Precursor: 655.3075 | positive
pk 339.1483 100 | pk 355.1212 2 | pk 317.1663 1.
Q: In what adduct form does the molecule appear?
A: [2M+Na]+
Q: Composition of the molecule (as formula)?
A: C18H21FN2O2
Q: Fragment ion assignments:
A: 339.1483 C18H21FN2NaO2+
Q: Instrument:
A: Bruker timsTOF Pro 2
Q: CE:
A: stepped 20/40/60 eV
Q: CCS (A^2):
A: 248.5
